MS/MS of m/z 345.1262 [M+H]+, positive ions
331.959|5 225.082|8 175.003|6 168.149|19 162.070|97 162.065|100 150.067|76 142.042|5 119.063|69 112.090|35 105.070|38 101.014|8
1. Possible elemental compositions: C15H24ClF3OS (+0.2 ppm), C18H20N2O3S (-1.6 ppm), C13H15F3N6O2 (-5.6 ppm); 81 CHNOPSFCl formulas within 10 ppm
2. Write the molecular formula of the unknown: C18H20N2O3S
3. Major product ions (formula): 142.042 C10H6O+, 105.070 C8H9+
4. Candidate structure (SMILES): Cc1cccc(CS(=O)(=O)NCCN2C(=O)Cc3ccccc32)c1
5. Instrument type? Bruker timsTOF Pro 2
6. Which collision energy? 60 eV
7. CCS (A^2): 246.4
